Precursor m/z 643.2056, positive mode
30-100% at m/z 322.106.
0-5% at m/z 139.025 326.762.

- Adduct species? [2M+H]+
- Neutral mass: 321.0988
- Assigned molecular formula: C14H15F4NO3
- Fragment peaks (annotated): 322.106 C14H16F4NO3+
- MS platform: Bruker timsTOF Pro 2
- Energy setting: 20 eV
- CCS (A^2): 220.8
